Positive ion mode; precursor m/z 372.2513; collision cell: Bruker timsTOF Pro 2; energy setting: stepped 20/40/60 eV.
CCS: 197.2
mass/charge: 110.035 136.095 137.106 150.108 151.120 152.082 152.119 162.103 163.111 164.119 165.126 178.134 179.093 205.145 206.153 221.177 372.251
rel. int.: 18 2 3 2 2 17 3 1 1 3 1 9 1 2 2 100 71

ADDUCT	[M+H]+
FORMULA	C19H29N7O
SMILES	c1nn(C(C)C)c(N)c1C(=O)N1CCN(c2cc(C)nc(C(C)C)n2)CC1
